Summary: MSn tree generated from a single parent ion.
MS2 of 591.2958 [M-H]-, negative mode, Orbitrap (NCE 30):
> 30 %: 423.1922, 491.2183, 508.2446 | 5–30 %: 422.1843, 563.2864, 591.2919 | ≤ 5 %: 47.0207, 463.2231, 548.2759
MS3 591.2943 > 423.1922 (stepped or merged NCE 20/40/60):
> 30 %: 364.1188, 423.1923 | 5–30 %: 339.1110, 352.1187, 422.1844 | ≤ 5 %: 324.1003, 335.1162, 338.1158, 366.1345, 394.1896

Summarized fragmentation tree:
C32H35N10O2- -(C7H12N4O)-> C25H23N6O-
Formula: C32H36N10O2
Smiles: c1c(N2CCN(C)CC2)ccc2nc(-c3ccc4nc(-c5cccc(OCCCC(=O)NCCCN=[N+]=[N-])c5)[nH]c4c3)[nH]c12
Name: Targapremir-210
